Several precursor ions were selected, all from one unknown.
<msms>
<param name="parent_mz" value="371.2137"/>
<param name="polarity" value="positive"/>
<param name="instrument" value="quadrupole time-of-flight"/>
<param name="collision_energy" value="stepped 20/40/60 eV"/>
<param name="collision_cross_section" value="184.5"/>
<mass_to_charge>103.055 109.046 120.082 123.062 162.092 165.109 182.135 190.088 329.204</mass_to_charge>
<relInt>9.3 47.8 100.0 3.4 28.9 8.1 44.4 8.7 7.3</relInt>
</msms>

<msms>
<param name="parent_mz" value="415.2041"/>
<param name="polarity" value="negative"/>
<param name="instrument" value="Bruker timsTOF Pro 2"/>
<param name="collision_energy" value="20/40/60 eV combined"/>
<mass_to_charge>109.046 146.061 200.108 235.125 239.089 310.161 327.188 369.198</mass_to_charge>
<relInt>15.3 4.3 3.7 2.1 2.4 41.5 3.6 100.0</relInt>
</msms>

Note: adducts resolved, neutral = 370.2064 from 371.2137 as [M+H]+; 370.2059 from 415.2041 as [M+HCOO]-.
Formula: C22H27FN2O2. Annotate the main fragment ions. from the [M+H]+ precursor, 329.204 C20H26FN2O+, 190.088 C11H12NO2+, 182.135 C11H17FN+, 165.109 C11H14F+, 109.046 C7H6F+. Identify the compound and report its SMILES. CC(=O)NC(Cc1ccccc1)C(=O)NC(Cc1ccc(F)cc1)C(C)C.
